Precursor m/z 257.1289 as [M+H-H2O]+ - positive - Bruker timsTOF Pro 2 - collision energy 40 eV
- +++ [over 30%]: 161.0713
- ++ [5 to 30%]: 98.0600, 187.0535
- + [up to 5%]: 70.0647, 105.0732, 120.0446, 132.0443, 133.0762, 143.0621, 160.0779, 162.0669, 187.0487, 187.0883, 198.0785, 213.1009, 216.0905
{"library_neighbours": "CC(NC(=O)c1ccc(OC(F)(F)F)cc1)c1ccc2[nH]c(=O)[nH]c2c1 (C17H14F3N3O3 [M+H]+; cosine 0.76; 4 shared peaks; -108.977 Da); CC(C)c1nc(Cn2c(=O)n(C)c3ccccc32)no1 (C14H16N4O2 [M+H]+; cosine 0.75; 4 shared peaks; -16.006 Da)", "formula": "C15H18N2O3", "smiles": "C1CC(CNC(=O)c2ccccc2OCC=C)NC1=O"}
